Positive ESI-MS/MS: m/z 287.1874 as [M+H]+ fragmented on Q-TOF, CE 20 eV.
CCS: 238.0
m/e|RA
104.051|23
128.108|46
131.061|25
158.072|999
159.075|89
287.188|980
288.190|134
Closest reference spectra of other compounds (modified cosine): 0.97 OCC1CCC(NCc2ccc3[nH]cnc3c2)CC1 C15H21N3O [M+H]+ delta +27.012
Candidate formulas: C13H23FN4O2 (-1.3 ppm), C16H22N4O (+2.7 ppm), C11H22F4N4 (+7.2 ppm), C15H26O5 (+7.3 ppm); 11 CHNOPSFCl formulas within 10 ppm
MolecularFormula: C16H22N4O
Functional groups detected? alcohol; tertiary amine; benzene ring
Predicted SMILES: OCC1CCCCN(Cc2ccc(-n3cncn3)cc2)C1
